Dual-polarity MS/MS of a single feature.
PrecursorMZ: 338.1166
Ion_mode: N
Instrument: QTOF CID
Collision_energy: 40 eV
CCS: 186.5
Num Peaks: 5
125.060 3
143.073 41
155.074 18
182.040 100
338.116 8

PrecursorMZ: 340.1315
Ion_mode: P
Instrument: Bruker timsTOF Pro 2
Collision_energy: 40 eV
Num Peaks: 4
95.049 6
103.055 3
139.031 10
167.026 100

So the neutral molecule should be 339.1239 from 338.1166 as [M-H]-; 339.1242 from 340.1315 as [M+H]+.
{"formula": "C17H22ClNO4", "fragments": "from the [M-H]- precursor, 182.040 C9H9ClNO-; 143.073 C7H11O3-", "smiles": "Cc1cc(Cl)c(C(=O)NCC(C(=O)O)C2CCOCC2)cc1C"}
